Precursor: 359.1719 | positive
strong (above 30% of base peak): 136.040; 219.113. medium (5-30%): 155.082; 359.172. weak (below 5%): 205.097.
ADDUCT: [M+H]+
NEUTRAL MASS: 358.1641
FORMULA: C18H22N4O4
FRAGMENTS: 219.113 C12H15N2O2+; 205.097 C11H13N2O2+; 155.082 C7H11N2O2+; 136.040 C7H6NO2+
GROUPS: amide; methoxy; pyridine; piperidine
SMILES: COc1ncccc1C(=O)N1CCCCC1c1nnc(C2CCCO2)o1
NAME: 2-methoxy-3-(2-{5-[(2R)-oxolan-2-yl]-1,3,4-oxadiazol-2-yl}piperidine-1-carbonyl)pyridine
INSTRUMENT: Bruker timsTOF Pro 2
COLLISION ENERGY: 20 eV
CCS: 185.1
